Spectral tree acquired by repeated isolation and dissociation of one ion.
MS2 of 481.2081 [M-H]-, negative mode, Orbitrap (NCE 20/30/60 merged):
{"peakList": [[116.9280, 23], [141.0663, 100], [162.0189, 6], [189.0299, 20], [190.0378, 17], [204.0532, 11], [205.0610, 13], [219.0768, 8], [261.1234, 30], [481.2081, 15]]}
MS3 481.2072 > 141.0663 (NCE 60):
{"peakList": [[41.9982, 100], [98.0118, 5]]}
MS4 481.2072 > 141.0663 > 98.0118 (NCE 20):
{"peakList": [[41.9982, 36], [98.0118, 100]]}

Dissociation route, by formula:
C25H29N4O6- -(C19H20N2O4)-> C6H9N2O2- -(C3H7)-> C3H2N2O2-
- What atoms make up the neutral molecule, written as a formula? C25H30N4O6
- Suggested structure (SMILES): c1nc2cc(OC)c(OC)cc2c(=O)n1CC(=O)NC(C(=O)NCCc1ccc(O)cc1)C(C)C
